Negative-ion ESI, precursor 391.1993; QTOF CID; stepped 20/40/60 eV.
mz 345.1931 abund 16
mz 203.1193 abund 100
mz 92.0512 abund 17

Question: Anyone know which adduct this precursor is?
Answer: [M+HCOO]-
Question: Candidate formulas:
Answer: C9H28FN8O3P (+1.4 ppm), C18H26N4O3 (+1.8 ppm), C13H27ClN8O (+4.2 ppm), C12H28F2N4O5 (-4.9 ppm); 28 CHNOPSFCl formulas within 10 ppm
Question: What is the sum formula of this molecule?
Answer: C18H26N4O3
Question: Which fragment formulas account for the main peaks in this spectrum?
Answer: 345.1931 C18H25N4O3-, 203.1193 C12H15N2O-, 92.0512 C6H6N-
Question: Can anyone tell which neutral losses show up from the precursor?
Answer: CH2O2 (formic acid from the adduct) to 345.1931
Question: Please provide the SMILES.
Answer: CC(NC(=O)N1CCC(C(=O)Nc2ccccc2)CC1)C(=O)N(C)C
